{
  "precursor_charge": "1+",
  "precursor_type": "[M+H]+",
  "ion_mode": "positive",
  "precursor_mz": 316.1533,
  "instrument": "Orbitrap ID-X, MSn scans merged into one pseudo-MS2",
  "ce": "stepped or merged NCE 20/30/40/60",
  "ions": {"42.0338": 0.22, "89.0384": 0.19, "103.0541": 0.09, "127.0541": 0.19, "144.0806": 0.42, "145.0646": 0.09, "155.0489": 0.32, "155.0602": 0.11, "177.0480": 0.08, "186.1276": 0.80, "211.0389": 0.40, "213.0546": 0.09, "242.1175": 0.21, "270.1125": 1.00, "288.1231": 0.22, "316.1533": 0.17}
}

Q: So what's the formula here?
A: C18H21NO4
Q: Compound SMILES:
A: CCCn1c(C)c(C(=O)OCC)c(O)c(-c2ccccc2)c1=O
